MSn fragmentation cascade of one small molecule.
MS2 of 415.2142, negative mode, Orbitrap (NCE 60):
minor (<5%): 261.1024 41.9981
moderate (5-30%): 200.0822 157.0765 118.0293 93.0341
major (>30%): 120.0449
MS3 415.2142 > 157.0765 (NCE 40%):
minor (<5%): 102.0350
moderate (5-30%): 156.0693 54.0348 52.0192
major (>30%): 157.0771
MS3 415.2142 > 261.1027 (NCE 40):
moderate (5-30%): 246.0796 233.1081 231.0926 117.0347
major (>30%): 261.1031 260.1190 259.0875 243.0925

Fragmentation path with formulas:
C25H27N4O2- -(C15H18N2O2)-> C10H9N2-
C25H27N4O2- -(C8H14N2O)-> C17H13N2O-
1. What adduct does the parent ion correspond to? [M-H]-
2. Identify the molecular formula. C25H28N4O2
3. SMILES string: c1ccc2c(c1)C(NC(=O)c1nc(-c3ccccc3)[nH]c1C)CC1(CCN(C)CC1)O2
